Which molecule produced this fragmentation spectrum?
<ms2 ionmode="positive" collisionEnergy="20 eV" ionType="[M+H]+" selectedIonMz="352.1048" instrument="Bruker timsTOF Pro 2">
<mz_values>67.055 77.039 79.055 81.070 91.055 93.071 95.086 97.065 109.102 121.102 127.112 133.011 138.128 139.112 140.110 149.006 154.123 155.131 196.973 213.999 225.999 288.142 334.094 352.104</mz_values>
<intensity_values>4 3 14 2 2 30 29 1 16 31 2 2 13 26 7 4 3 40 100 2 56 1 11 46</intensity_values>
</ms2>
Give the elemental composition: C17H21NO3S2. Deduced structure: O=S(=O)(NCC1CCOC2(CCC2)C1)c1csc2ccccc12.
